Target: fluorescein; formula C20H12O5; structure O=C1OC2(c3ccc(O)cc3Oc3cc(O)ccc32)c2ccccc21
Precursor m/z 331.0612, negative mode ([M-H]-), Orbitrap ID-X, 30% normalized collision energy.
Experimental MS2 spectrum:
(243.081, 6);
(259.076, 6);
(285.055, 5);
(286.063, 100);
(287.070, 66);
(331.060, 8)
